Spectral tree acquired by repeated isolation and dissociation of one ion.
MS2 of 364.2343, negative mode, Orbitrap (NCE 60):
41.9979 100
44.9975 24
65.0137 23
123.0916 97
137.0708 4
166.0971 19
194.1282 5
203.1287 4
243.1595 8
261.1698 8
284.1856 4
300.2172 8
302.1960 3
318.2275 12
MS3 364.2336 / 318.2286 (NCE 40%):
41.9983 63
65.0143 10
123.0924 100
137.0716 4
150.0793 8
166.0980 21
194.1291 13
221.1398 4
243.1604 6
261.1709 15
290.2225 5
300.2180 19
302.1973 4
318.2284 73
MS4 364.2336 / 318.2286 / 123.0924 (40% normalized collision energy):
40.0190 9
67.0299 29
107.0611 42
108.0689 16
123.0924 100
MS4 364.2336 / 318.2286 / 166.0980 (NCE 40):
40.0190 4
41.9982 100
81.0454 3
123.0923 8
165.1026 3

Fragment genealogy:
C18H30N5O3-, minus CH2O2 gives C17H28N5O-, minus C10H17N3O gives C7H11N2-
C18H30N5O3-, minus CH2O2 gives C17H28N5O-, minus C9H16N2 gives C8H12N3O-
Adduct: [M+HCOO]-
Formula: C17H29N5O
Smiles: CC1(C)CC(=NNC(=O)c2cc(C(C)(C)C)[nH]n2)CC(C)(C)N1
